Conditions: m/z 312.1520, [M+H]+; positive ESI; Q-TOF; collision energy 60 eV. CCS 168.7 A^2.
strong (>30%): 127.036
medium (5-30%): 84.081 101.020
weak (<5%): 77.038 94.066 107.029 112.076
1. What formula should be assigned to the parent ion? C15H20F2N3O2+
2. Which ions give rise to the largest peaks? 127.036 C7H5F2+; 112.076 C6H10NO+; 107.029 C7H4F+; 94.066 C6H8N+; 84.081 C5H10N+
3. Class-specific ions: 84.081 = tetrahydropyridinium (piperidine type), 77.038 = phenyl
4. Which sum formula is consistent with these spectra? C15H19F2N3O2
5. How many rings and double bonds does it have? 7
6. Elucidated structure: CNC(=O)N1CCC(C(=O)NCc2ccc(F)cc2F)CC1
